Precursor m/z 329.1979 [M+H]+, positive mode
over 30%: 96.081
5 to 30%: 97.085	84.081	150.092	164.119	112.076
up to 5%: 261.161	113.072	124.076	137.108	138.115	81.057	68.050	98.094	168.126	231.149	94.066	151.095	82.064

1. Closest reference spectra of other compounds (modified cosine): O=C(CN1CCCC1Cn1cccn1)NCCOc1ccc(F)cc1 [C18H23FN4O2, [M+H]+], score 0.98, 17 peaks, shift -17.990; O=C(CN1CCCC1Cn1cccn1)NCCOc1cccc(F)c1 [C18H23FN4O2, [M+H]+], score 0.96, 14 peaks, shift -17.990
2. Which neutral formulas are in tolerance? C18H24N4O2 (+2.1 ppm), C16H29N2O3P (-2.9 ppm), C15H28N4O2S (-8.1 ppm); 29 CHNOPSFCl formulas within 10 ppm
3. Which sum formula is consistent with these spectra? C18H24N4O2
4. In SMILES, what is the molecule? c1cccc(OCCNC(=O)CN2CCCC2Cn2cccn2)c1
5. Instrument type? Bruker timsTOF Pro 2
6. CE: 40 eV
7. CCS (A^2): 178.8
